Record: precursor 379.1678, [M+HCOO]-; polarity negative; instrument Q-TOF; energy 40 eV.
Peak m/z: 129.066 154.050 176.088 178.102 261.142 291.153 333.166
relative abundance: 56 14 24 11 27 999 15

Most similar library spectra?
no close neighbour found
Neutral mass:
334.1693
Top-ranked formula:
C18H23FN2O3
Label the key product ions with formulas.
291.153 C16H20FN2O2-; 129.066 C5H9N2O2-
Enter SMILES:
CC(=O)N1CCOCC1C(=O)NC1CCCC1c1ccc(F)cc1
